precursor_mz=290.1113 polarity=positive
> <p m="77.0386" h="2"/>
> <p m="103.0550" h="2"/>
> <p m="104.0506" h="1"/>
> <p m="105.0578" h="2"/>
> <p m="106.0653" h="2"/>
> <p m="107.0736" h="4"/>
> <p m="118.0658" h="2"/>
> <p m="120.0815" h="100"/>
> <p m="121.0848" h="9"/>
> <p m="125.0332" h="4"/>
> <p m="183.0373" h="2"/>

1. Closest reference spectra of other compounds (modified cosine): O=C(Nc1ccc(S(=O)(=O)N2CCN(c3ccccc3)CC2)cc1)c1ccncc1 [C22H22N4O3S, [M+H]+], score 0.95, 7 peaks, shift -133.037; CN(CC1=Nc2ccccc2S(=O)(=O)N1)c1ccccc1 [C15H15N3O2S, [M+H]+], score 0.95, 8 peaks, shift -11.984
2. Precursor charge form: [M+H]+
3. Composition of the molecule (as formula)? C12H14F3N3O2
4. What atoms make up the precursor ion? C12H15F3N3O2+
5. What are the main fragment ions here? 125.0332 C3H4F3N2+
6. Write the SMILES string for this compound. CN(CC(=O)NC(=O)NCC(F)(F)F)c1ccccc1
7. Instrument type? Bruker timsTOF Pro 2
8. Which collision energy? 40 eV
9. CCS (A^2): 162.9
